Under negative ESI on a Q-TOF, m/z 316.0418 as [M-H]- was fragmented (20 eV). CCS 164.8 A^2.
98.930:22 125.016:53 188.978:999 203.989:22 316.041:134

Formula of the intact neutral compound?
C13H16ClNO4S
Q: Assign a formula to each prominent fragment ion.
188.978 C7H6ClO2S-, 125.016 C7H6Cl-
Candidate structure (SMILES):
C1CCN(S(=O)(=O)c2cc(C)ccc2Cl)C1(C)C(=O)O
Structure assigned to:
(2S)-1-(2-chloro-5-methylbenzenesulfonyl)-2-methylpyrrolidine-2-carboxylic acid
